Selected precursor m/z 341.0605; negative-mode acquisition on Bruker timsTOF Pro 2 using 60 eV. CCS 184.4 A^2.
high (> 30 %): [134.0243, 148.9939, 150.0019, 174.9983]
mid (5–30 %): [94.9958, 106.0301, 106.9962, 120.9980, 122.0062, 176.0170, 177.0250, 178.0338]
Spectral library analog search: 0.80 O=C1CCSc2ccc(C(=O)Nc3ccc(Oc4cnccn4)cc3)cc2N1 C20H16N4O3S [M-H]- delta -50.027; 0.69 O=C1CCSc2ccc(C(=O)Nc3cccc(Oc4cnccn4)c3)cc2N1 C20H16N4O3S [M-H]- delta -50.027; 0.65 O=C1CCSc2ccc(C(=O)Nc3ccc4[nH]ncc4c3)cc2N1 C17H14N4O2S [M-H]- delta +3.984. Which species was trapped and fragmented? [M-H]-. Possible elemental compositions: C17H14N2O4S (+1.0 ppm), C12H9F3N6O3 (-3.1 ppm), C12H21Cl2N2O3P (+3.2 ppm), C8H13F3N8S2 (+6.2 ppm), C15H13F3N2O2S (+8.2 ppm); 110 CHNOPSFCl formulas within 10 ppm. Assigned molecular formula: C17H14N2O4S. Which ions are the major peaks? 150.0019 C7H4NOS-, 148.9939 C7H3NOS-, 134.0243 C7H4NO2-. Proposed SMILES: O=C1CCSc2ccc(C(=O)Nc3ccc4c(c3)OCO4)cc2N1. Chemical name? N-(1,3-dioxaindan-5-yl)-4-oxo-2,3,4,5-tetrahydro-1,5-benzothiazepine-7-carboxamide.
